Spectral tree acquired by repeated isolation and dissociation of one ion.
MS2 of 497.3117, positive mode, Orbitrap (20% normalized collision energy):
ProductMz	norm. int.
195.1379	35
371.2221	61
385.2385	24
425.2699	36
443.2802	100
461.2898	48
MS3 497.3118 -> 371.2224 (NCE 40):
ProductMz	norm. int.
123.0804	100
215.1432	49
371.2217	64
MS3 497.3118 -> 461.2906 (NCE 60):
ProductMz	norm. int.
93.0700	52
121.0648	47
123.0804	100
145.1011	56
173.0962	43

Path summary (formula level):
C27H45O8+ -(C4H14O4)-> C23H31O4+
C27H45O8+ -(H4O2)-> C27H41O6+
Q: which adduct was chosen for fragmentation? [M+H]+. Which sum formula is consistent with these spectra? C27H44O8. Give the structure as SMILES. CC(O)(CO)CCC(O)C(C)(O)C1CCC2(O)C3=CC(=O)C4CC(O)C(O)CC4(C)C3CCC12C.
